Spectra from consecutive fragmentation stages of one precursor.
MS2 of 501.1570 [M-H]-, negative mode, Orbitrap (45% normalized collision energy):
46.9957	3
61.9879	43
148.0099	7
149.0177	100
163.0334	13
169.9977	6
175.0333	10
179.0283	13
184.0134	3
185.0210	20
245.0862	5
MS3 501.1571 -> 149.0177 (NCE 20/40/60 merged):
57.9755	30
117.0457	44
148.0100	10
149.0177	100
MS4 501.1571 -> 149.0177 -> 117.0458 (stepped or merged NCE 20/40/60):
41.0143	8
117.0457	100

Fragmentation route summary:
C23H29N6OS3- -(C16H24N4OS2)-> C7H5N2S- -(S)-> C7H5N2-
What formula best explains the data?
C23H30N6OS3
Translate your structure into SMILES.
CSc1cc(C)nc(SC)c1NC(=O)CN1CCN(CCSc2nc3ccccc3[nH]2)CC1
